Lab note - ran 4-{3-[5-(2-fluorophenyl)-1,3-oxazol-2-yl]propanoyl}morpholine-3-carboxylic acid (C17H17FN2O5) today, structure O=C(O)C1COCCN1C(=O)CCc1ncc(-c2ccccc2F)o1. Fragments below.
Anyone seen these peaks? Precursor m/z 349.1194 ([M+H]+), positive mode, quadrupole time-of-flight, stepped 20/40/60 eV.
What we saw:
Ion at 86.061, int. 2; Ion at 101.039, int. 6; Ion at 121.046, int. 56; Ion at 123.025, int. 4; Ion at 135.061, int. 5; Ion at 176.052, int. 51; Ion at 190.067, int. 6; Ion at 218.062, int. 100; Ion at 236.073, int. 8; Ion at 331.110, int. 4; Ion at 349.120, int. 31
